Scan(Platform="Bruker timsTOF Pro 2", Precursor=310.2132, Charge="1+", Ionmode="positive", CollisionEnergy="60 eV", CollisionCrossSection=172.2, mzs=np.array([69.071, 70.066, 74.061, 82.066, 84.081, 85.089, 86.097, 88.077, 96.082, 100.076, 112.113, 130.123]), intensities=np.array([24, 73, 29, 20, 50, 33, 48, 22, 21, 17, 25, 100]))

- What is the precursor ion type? [M+H]+
- Candidate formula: C16H27N3O3
- Predicted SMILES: CCC1(C)CN(C(=O)NCCCc2c(C)noc2C)CCO1
